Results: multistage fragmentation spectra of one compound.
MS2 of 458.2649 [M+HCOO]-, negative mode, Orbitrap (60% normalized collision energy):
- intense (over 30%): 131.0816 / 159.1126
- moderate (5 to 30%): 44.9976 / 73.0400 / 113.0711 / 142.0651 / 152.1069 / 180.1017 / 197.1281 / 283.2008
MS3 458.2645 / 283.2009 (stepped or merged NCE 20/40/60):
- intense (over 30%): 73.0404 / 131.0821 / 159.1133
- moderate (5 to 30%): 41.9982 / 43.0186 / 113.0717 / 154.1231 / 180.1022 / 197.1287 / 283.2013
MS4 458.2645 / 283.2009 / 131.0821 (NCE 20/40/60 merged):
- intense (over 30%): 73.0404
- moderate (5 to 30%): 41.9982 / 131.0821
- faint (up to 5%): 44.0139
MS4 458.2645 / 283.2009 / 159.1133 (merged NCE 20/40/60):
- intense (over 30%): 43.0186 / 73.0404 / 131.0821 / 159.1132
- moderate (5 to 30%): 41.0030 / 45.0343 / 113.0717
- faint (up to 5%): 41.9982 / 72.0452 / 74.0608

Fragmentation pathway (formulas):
C25H36N3O5-, minus C10H9NO2 gives C15H27N2O3-, minus C8H12O gives C7H15N2O2-
1. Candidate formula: C24H35N3O3
2. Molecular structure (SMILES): CCOCCCNC(=O)C(Cc1c[nH]c2ccccc12)NC(=O)C1CCC(C)CC1
3. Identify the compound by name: N-(3-ETHOXYPROPYL)-3-(1H-INDOL-3-YL)-2-[(4-METHYLCYCLOHEXYL)FORMAMIDO]PROPANAMIDE
